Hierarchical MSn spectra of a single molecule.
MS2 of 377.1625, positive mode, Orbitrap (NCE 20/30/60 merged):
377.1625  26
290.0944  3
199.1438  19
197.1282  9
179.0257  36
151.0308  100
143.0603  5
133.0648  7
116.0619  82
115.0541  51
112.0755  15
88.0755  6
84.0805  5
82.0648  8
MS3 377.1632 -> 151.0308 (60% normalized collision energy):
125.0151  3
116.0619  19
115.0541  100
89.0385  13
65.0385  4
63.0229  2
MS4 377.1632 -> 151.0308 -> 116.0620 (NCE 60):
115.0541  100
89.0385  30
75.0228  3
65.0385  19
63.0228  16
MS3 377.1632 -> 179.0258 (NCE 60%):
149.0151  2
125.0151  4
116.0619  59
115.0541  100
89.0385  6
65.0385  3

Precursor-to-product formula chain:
C20H26ClN2O3+ -(C11H18N2O3)-> C9H8Cl+ -(Cl)-> C9H8+
C20H26ClN2O3+ -(C10H18N2O2)-> C10H8ClO+
Adduct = [M+H-H2O]+
Formula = C20H27ClN2O4
Smiles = CCC(O)(C(=O)N1CCC(C(=O)N2CCOCC2)CC1)c1cccc(Cl)c1
